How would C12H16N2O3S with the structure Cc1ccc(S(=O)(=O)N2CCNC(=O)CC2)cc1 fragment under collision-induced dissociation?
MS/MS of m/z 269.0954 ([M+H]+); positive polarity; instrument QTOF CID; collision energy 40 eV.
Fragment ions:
Intense:
91.0546 [C7H7+]
Moderate:
98.0607 [C5H8NO+] / 139.0223 [C7H7OS+] / 155.0168 [C7H7O2S+] / 198.0579 [C9H12NO2S+]
Faint:
97.0769 [C5H9N2+] / 65.0389
Ion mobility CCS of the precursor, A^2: 160.1
